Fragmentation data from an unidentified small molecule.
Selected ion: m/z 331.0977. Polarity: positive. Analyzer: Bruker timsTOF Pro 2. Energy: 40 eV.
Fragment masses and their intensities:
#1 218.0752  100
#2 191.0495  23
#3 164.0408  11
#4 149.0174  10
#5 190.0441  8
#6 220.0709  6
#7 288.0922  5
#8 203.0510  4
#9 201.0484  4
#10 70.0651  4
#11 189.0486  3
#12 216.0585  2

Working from [M+H]+: M = 331.0977 - 1.0073 = 330.0904 Da.
For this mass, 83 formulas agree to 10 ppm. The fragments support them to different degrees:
C9H17F2N4O5P -0.1 ppm, 99%
C8H13F3N6O5 +1.4 ppm, 99%
C14H14N6O2S +1.6 ppm, 100%
C12H16FN4O4P +3.3 ppm, 100%
C12H19N4O3PS -3.4 ppm, 100%
Tied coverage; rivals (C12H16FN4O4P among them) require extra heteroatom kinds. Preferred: C14H14N6O2S, +1.6 ppm, RDBE 11.
Subformula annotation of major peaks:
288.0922 C13H14N5OS+, loss of isocyanic acid (CHNO)
218.0752 C11H12N3S+, loss of C3H3N3O2
201.0484 C11H9N2S+, loss of C3H6N4O2
190.0441 C9H8N3S+, loss of C5H7N3O2
149.0174 C7H5N2S+, loss of C7H10N4O2
Candidate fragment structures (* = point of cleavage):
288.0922 *c1noc(C2CCCN2c2ncnc3sc(C)cc23)n1
218.0752 *C1CCCN1c1ncnc2sc(C)cc12
190.0441 *CCN(*)c1ncnc2sc(C)cc12
149.0174 *c1ncnc2sc(C)cc12
Matched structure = 5-(1-{6-methylthieno[2,3-d]pyrimidin-4-yl}pyrrolidin-2-yl)-1,2,4-oxadiazole-3-carboxamide, C14H14N6O2S, Cc1cc2c(N3CCCC3c3nc(C(N)=O)no3)ncnc2s1
